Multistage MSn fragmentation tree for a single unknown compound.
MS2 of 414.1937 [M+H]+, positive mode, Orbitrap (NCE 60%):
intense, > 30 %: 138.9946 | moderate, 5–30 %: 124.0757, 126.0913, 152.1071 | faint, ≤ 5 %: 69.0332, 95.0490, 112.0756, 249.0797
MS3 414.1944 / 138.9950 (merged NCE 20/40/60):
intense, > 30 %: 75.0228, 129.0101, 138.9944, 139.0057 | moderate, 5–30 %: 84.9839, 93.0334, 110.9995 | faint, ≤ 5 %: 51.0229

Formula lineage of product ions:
C23H29ClN3O2+, minus C16H25N3O gives C7H4ClO+
Formula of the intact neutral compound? C23H28ClN3O2
SMILES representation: c1ccccc1N(C)CCCNC(=O)C1CCCN(C(=O)c2cccc(Cl)c2)C1
Molecule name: 1-(3-chlorobenzoyl)-N-{3-[methyl(phenyl)amino]propyl}piperidine-3-carboxamide
